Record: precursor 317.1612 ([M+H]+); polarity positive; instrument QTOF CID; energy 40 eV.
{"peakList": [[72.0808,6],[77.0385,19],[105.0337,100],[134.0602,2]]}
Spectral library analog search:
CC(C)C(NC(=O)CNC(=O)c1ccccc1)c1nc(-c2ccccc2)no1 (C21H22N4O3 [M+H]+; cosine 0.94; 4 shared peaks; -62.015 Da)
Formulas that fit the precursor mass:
C16H20N4O3 (+1.2 ppm), C14H22F2N4S (+1.9 ppm), C10H22F2N4O5 (-6.0 ppm), C9H17FN10O2 (+6.1 ppm), C14H17FN8 (-6.6 ppm); 37 CHNOPSFCl formulas within 10 ppm
Candidate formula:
C16H20N4O3
Can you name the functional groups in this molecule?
amide, benzene ring
Output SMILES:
c1ccccc1C(=O)NCC(=O)NC(c1nc(C)no1)C(C)C
